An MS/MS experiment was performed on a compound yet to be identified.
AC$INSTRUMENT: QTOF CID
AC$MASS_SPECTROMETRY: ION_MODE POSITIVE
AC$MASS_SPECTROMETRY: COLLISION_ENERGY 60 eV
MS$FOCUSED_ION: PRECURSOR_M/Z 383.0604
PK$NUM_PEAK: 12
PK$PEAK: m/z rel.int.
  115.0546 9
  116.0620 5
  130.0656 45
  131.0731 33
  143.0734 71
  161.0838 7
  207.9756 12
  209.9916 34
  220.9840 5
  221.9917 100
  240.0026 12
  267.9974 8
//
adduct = [M+H]+
formula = C16H19BrN2O4
smiles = C(C(=O)N1CCOCC1)N1CCC(C(=O)O)c2cc(Br)ccc21
